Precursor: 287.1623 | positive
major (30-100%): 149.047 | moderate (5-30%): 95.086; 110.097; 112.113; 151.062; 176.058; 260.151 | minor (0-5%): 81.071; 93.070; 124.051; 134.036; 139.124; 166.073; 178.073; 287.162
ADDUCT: [M+H]+
CANDIDATE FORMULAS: C14H18N6O (+2.8 ppm), C10H23FN2O6 (+3.5 ppm), C9H24FN4O3P (-6.9 ppm), C13H22N2O5 (+7.5 ppm); 20 CHNOPSFCl formulas within 10 ppm
FORMULA: C14H18N6O
SMILES: Cn1ncc(C(=O)N2CC3CCCC3C2)c1-n1cnnc1
INSTRUMENT: Bruker timsTOF Pro 2
COLLISION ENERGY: 40 eV
CCS: 171.2
